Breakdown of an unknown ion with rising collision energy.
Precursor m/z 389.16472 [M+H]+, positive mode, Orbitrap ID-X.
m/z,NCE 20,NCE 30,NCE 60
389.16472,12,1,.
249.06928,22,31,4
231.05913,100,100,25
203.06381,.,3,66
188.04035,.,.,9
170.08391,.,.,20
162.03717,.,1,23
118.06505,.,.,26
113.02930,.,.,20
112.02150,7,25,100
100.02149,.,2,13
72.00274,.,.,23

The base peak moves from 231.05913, C12H11N2OS+, at the lowest energy to 112.02150, C5H6NS+, at the highest.
FORMULA: C19H24N4O3S
SMILES: COCC(=O)N1CCN(C(=O)c2cccc(NCc3nc(C)cs3)c2)CC1
